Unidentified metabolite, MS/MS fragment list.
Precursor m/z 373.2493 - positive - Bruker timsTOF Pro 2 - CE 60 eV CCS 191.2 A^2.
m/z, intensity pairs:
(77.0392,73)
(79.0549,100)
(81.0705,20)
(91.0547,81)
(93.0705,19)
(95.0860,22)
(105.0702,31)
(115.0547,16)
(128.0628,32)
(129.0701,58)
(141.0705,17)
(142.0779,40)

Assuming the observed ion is [M+H]+, M is 373.2493 - 1.0073 = 372.2420 Da.
Got 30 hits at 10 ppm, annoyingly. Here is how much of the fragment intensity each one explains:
C22H32N2O3 +2.0 ppm, 100%
C20H29FN6 -4.7 ppm, 100%
C27H32O -8.8 ppm, 100%
C18H28N8O +9.2 ppm, 100%
Product-ion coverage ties C22H32N2O3 with C27H32O; formula assigned as C22H32N2O3 (+2.0 ppm, RDBE 8).
Working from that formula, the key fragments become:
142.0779 C11H10+, loss of C11H23N2O3
129.0701 C10H9+, loss of C12H24N2O3
128.0628 C10H8+, loss of C12H25N2O3
105.0702 C8H9+, loss of C14H24N2O3
91.0547 C7H7+, loss of C15H26N2O3; benzyl/tropylium
79.0549 C6H7+, loss of C16H26N2O3
77.0392 C6H5+, loss of C16H28N2O3; phenyl
Portions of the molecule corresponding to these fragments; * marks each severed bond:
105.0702 *CCc1ccccc1*
91.0547 *Cc1ccccc1*
79.0549 *c1ccccc1*
77.0392 *c1ccccc1*
Correct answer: CCC1(CNC(=O)N2CC(COC)(C3CCC3)C2)OCCc2ccccc21 with formula C22H32N2O3
